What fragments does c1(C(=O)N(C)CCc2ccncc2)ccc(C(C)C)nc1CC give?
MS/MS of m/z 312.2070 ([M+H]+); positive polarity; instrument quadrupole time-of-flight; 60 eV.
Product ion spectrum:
(104.0504;57) [C7H6N+]
(105.0574;81) [C7H7N+]
(106.0656;351) [C7H8N+]
(119.0738;152) [C8H9N+]
(120.0813;86) [C8H10N+]
(121.0890;127) [C8H11N+]
(132.0814;999) [C9H10N+]
(133.0892;602) [C9H11N+]
(134.0971;454) [C9H12N+]
(148.1129;537) [C10H14N+]
(160.0763;643) [C10H10NO+]
(176.1081;186) [C11H14NO+]
